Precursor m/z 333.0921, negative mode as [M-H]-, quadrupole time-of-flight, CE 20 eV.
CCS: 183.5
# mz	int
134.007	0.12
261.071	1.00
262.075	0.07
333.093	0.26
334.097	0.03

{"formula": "C16H18N2O4S", "fragments": "261.071 C13H13N2O2S-, 134.007 C7H4NS-", "rdbe": "9", "smiles": "O=C(O)CCN(C(=O)c1cccc2scnc12)C1CCOCC1", "name": "3-[1-(1,3-benzothiazol-4-yl)-N-(oxan-4-yl)formamido]propanoic acid"}
